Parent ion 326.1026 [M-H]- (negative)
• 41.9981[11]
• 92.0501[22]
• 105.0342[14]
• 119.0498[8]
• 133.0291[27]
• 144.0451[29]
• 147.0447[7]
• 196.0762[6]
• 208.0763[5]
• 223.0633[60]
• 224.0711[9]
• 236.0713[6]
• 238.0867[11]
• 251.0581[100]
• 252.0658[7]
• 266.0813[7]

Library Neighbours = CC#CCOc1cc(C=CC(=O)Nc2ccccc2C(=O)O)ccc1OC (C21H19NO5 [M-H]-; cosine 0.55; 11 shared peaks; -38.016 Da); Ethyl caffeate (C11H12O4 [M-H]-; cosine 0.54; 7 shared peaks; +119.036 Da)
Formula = C18H17NO5
Fragments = 251.0581 C15H9NO3-; 144.0451 C9H6NO-; 133.0291 C8H5O2-; 105.0342 C7H5O-; 92.0501 C6H6N-
Class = Phenylpropanoids and polyketides > Cinnamic acids and derivatives > Cinnamic acid amides
Smiles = COc1ccc(C=CC(=O)Nc2ccccc2C(=O)O)cc1OC
Name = tranilast
Instrument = Orbitrap ID-X
Collision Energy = NCE 60
